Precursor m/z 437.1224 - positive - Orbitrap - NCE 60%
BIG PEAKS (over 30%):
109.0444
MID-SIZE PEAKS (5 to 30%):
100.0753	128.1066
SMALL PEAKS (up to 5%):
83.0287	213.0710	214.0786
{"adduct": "[M+H]+", "neutral_mass": "436.1162", "precursor_ion": "C21H27BrFN2O2+", "fragments": "128.1066 C7H14NO+; 109.0444 C7H6F+; 100.0753 C5H10NO+", "diagnostic_ions": "109.0444 = fluorobenzyl; 100.0753 = methylene-morpholinium", "formula": "C21H26BrFN2O2", "rdbe": "9", "groups": "secondary amine; tertiary amine; benzene ring; morpholine; aryl fluoride; aryl bromide", "smiles": "Fc1ccccc1COc1ccc(Br)cc1CNCCCN1CCOCC1"}
